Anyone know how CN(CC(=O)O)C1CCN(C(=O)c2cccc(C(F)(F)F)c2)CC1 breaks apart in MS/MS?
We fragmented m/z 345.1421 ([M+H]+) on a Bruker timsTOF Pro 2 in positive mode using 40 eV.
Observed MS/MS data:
<peaks>
109.045 <22> "C7H6F+",
145.027 <9> "C7H4F3+",
173.021 <100> "C8H4F3O+",
192.119 <4>,
202.048 <5> "C9H7F3NO+",
256.096 <6> "C13H13F3NO+"
</peaks>
